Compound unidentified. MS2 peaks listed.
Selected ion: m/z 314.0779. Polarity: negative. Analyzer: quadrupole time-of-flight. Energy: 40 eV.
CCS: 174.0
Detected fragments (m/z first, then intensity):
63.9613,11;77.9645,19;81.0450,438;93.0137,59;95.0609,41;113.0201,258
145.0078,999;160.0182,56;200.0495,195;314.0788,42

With [M-H]- as the ion type, we get M = 314.0779 + 1.0073 = 315.0852.
Got 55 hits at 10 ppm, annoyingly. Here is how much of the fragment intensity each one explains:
C13H15F2N3O2S -0.4 ppm, 100%
C10H13F4N3O4 +3.0 ppm, 99%
C9H22N3O3PS2 +3.7 ppm, 100%
C10H16F3N3O3S -4.0 ppm, 100%
C8H18FN5O3S2 +5.3 ppm, 100%
Equal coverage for C13H15F2N3O2S and C9H22N3O3PS2 in the MS/MS; the formula we report is C13H15F2N3O2S (-0.4 ppm, RDBE 7).
Subformula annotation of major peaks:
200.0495 C7H10N3O2S-, loss of C6H4F2
160.0182 C4H6N3O2S-, loss of C9H8F2
145.0078 C4H5N2O2S-, loss of C9H9F2N
113.0201 C6H3F2-, loss of C7H11N3O2S
81.0450 C4H5N2-, loss of C9H9F2NO2S
Observed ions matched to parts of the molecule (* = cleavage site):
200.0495 *C(C)(C)NS(=O)(=O)c1ccnn1C
160.0182 *NS(=O)(=O)c1ccnn1C
145.0078 *S(=O)(=O)c1ccnn1C
113.0201 *c1ccc(F)c(F)c1
Record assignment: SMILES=c1(F)cc(C(C)(C)NS(=O)(=O)c2ccnn2C)ccc1F; formula=C13H15F2N3O2S
